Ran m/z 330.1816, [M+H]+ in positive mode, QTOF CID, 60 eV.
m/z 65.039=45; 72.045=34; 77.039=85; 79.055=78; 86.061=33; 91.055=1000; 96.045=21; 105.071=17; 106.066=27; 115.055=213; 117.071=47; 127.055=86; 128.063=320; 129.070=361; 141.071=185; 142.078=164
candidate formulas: C10H25ClFN7O2 (+0.3 ppm), C18H23N3O3 (+1.2 ppm), C12H29Cl2N5O (-1.8 ppm), C14H27F3NO2P (+3.6 ppm), C16H28NO4P (-3.9 ppm); 36 CHNOPSFCl formulas within 10 ppm
formula: C18H23N3O3
smiles: Cc1noc(C)c1NC(=O)NC(c1ccccc1)C1(CO)CCC1
